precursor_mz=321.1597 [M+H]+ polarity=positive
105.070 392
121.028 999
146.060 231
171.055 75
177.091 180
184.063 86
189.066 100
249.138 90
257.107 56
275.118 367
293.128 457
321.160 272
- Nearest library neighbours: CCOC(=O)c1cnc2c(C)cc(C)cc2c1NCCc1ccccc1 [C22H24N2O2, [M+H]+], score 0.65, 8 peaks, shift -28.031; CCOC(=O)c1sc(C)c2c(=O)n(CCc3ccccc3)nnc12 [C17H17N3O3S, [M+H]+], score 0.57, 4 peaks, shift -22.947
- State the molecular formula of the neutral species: C20H20N2O2
- SMILES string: CC(C)COc1ccc(C(=O)Nc2cccc3ncccc23)cc1
- Which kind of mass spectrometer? Orbitrap ID-X
- Which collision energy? NCE 45
